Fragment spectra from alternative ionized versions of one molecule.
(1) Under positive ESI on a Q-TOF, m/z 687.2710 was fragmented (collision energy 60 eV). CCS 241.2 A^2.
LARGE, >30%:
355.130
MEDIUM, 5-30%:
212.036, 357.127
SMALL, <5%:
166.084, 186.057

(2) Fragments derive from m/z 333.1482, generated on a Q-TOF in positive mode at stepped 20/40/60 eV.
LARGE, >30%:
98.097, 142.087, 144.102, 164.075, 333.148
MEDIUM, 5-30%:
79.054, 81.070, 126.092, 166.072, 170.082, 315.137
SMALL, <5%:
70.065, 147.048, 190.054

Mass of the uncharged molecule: 332.1409 from 687.2710 as [2M+Na]+; 332.1409 from 333.1482 as [M+H]+.
Molecular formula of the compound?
C14H24N2O5S
Major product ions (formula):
from the [2M+Na]+ precursor, 355.130 C14H24N2NaO5S+, 212.036 C9H10NO3S+, 186.057 C6H13NNaO2S+, 166.084 C7H13NNaO2+
Report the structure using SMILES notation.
CC1CC(C(=O)O)CN(C(=O)NCC2CCCCS2(=O)=O)C1
